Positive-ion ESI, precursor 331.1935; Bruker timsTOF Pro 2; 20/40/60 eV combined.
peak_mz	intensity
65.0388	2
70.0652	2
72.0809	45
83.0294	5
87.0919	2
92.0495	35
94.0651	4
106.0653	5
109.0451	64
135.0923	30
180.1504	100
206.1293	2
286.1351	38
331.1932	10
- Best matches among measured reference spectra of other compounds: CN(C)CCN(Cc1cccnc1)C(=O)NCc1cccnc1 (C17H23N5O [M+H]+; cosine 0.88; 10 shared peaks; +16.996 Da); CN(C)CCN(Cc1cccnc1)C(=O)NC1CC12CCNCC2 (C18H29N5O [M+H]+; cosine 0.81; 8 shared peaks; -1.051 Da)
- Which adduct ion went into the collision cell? [M+H]+
- Formula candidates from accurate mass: C15H24F2N4O2 (-1.5 ppm), C18H23FN4O (+1.9 ppm), C12H25F3N4O3 (-5.0 ppm); 30 CHNOPSFCl formulas within 10 ppm
- Anyone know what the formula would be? C18H23FN4O
- 2D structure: CN(C)CCN(Cc1cccnc1)C(=O)NCc1ccccc1F
